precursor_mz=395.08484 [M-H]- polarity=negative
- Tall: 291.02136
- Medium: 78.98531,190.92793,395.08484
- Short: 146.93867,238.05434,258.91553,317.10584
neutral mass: 396.0911
candidate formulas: C12H17FN4O10 (-1.9 ppm), C18H21ClN2O4S (+2.7 ppm), C16H14F6N2O3 (+3.2 ppm), C21H18Cl2N4 (+3.2 ppm), C14H20O13 (+4.4 ppm); 111 CHNOPSFCl formulas within 5 ppm
formula: C18H21ClN2O4S
groups: amide; methoxy; sulfonamide; benzene ring; aryl chloride
smiles: COc1ccc(NC(=O)CN(CCc2ccccc2)S(C)(=O)=O)cc1Cl
name: N-(3-chloro-4-methoxyphenyl)-2-[(methylsulfonyl)(2-phenylethyl)amino]acetamide
instrument: Orbitrap ID-X
collision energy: 15% (normalized)
